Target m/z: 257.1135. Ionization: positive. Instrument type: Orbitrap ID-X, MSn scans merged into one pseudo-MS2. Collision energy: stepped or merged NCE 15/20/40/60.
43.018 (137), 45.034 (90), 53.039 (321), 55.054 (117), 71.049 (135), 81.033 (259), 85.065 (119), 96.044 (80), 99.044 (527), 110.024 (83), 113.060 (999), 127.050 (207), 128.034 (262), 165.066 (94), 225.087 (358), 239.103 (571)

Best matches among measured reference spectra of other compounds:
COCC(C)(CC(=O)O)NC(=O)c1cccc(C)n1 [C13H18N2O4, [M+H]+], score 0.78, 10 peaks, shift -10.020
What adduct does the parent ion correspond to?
[M+H]+
What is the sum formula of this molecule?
C11H16N2O5
Peak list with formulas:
239.103 C11H15N2O4+, 113.060 C6H9O2+, 99.044 C5H7O2+
Which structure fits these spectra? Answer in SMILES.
O=C(NC(C)(COC)CC(=O)O)c1cc(C)on1
